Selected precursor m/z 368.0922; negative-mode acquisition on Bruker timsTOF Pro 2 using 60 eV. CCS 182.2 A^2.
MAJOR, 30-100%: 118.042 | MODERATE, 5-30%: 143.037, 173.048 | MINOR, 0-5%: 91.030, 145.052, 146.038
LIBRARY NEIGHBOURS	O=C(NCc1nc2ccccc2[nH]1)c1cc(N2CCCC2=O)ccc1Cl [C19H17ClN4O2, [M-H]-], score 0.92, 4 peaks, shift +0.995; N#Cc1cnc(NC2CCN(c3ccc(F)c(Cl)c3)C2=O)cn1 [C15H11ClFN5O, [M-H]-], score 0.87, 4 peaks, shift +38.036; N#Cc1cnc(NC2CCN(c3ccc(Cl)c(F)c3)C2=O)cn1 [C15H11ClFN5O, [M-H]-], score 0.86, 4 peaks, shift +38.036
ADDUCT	[M-H]-
FORMULA	C18H16ClN5O2
FRAGMENTS	173.048 C8H5N4O-; 145.052 C7H5N4-; 118.042 C6H4N3-
GROUPS	amide; lactam; benzene ring; pyridine; imidazole; aryl chloride
NAME	2-chloro-N-({3H-imidazo[4,5-b]pyridin-2-yl}methyl)-5-(2-oxopyrrolidin-1-yl)benzamide
SMILES	O=C(NCc1nc2cccnc2[nH]1)c1cc(N2CCCC2=O)ccc1Cl
